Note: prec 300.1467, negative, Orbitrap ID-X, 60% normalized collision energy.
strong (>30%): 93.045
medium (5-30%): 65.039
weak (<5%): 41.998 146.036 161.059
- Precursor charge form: [M-H]-
- Candidate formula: C15H19N5O2
- Interpret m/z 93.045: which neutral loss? C10H13N3O2
- Elucidated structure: Cc1nnccc1C(=O)NCC1(c2cnn(C)c2)CCCO1
